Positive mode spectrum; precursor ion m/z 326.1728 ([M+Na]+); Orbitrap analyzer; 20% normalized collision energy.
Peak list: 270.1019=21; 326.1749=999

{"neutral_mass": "303.1834", "formula": "C18H25NO3", "rdbe": "7"}
